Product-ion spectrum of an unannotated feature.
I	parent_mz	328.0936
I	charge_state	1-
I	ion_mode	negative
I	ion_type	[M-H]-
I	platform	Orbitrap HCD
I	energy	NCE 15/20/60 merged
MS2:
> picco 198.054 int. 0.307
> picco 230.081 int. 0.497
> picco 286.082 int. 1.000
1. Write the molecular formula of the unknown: C16H15N3O5
2. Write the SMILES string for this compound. COC(=O)C1=NN(C(C)=O)C2C(=O)N(c3cccc(C)c3)C(=O)C12
